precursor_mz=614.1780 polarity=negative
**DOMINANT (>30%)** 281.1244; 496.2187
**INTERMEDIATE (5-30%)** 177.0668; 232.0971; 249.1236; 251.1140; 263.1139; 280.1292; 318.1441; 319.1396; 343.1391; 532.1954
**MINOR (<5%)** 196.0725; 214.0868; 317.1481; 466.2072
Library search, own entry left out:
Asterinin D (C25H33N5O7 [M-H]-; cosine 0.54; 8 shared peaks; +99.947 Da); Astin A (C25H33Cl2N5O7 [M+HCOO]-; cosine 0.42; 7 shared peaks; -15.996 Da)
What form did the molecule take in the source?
[M+HCOO]-
Monoisotopic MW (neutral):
569.1808
Formulas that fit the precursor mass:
C22H35ClF2N5O4PS (-1.1 ppm), C25H33Cl2N5O6 (-1.7 ppm), C19H36ClF3N5O5PS (-3.1 ppm); 283 CHNOPSFCl formulas within 5 ppm
Assigned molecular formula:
C25H33Cl2N5O6
Ring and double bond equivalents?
11
NP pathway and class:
Amino acids and Peptides > Oligopeptides
What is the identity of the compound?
actinc
Tentative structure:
C1(=O)NC(c2ccccc2)CC(=O)NC(CC)C(=O)N2CC(Cl)C(Cl)C2C(=O)NC(CC)C(=O)NC1CO
State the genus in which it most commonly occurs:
Aster
MS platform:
Orbitrap ID-X
Which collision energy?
20% (normalized)
